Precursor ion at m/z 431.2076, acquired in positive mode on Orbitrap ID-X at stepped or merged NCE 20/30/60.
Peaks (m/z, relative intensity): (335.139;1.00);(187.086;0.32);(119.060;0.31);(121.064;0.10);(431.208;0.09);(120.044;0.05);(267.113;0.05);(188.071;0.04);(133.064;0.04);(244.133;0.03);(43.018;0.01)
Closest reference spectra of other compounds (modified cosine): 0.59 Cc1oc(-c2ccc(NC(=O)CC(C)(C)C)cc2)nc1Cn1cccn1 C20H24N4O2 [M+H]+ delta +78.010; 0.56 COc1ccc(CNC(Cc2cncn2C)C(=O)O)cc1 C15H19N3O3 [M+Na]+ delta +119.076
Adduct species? [M+H]+
Formula: C25H26N4O3
Write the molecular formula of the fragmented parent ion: C25H27N4O3+
Peak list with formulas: 335.139 C20H19N2O3+; 187.086 C11H11N2O+; 133.064 C9H9O+; 121.064 C8H9O+; 120.044 C7H6NO+
Diagnostic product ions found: 121.064 = methoxybenzyl
Top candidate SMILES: COc1ccc(CC(=O)Nc2ccc(-c3nc(Cn4nc(C)cc4C)c(C)o3)cc2)cc1
